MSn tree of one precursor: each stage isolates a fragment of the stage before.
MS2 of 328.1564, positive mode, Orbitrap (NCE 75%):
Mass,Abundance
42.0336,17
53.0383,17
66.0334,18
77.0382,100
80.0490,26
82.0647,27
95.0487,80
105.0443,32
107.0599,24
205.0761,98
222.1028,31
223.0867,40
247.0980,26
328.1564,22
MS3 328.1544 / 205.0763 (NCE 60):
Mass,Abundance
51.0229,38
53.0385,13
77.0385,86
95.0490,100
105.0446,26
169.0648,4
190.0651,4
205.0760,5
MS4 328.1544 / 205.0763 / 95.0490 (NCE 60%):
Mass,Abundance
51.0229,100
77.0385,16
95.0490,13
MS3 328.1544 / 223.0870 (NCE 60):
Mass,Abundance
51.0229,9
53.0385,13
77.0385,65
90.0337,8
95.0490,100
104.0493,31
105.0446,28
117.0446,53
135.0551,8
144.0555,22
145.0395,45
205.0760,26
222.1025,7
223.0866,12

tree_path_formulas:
C20H18N5+, minus C6H9N3 gives C14H9N2+
adduct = [M+H]+
formula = C20H17N5
smiles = c12ccccc1c(-c1ccccc1)nc(Nc1nc(C)cc(C)n1)n2
